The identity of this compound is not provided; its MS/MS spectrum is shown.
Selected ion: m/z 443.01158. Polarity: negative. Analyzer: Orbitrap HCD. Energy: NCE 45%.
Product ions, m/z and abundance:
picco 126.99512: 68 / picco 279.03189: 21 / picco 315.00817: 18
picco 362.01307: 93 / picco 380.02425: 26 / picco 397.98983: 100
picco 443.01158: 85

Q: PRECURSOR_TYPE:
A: [M-H]-
Q: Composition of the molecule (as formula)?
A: C22H15Cl3N2O2
Q: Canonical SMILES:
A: Cc1cc(C(C#N)c2ccc(Cl)cc2)c(Cl)cc1NC(=O)c1cc(Cl)ccc1O
Q: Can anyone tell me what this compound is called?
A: ZT-1a
